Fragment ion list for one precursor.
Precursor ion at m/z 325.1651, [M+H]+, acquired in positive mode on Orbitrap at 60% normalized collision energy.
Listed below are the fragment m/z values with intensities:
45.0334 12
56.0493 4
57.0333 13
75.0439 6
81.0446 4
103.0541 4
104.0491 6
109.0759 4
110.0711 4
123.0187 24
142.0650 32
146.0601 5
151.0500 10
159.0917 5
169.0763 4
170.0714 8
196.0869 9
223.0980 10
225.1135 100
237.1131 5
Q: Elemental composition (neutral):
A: C18H20N4O2
Q: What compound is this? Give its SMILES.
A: CN(CC1COCCO1)c1cc(-c2ccccc2)nc2ccnn12
Q: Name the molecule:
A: N-[(1,4-dioxan-2-yl)methyl]-N-methyl-5-phenylpyrazolo[1,5-a]pyrimidin-7-amine
